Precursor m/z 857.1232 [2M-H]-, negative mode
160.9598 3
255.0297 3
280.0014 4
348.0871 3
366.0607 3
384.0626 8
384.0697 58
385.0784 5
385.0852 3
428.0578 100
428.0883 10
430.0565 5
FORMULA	C21H17Cl2N3O3
PRECURSOR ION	C42H33Cl4N6O6-
RDBE	14
INSTRUMENT	Bruker timsTOF Pro 2
COLLISION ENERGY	stepped 20/40/60 eV
CCS	270.2
